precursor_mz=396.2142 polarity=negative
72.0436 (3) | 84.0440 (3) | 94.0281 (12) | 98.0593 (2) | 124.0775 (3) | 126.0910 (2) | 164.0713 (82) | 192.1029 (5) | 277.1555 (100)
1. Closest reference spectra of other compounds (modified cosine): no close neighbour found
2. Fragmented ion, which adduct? [M+HCOO]-
3. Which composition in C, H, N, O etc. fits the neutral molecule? C18H29N3O4
4. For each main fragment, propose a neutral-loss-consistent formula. 277.1555 C15H21N2O3-, 192.1029 C11H14NO2-, 164.0713 C9H10NO2-, 94.0281 C5H4NO-
5. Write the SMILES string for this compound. CNC(=O)CC1(O)CCCN(C(=O)CCc2ncc(C(C)(C)C)o2)C1
6. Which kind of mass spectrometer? Bruker timsTOF Pro 2
7. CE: 40 eV
8. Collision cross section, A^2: 196.4
